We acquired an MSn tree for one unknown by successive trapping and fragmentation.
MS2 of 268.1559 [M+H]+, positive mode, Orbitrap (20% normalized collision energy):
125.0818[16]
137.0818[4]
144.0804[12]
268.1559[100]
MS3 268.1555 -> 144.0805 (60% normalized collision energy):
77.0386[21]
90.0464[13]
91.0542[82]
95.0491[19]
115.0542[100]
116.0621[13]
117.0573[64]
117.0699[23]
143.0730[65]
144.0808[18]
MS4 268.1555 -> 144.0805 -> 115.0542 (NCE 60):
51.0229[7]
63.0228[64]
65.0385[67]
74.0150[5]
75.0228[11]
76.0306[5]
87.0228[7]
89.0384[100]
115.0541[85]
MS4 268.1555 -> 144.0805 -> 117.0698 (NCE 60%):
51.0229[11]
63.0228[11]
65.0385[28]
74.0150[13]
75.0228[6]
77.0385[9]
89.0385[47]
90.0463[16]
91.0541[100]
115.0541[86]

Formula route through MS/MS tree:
C15H18N5+ -(C5H8N4)-> C10H10N+ -(CH3N)-> C9H7+
C15H18N5+ -(C5H8N4)-> C10H10N+ -(CHN)-> C9H9+
FORMULA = C15H17N5
SMILES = Cc1cc(N)nc(NCCc2c[nH]c3ccccc23)n1
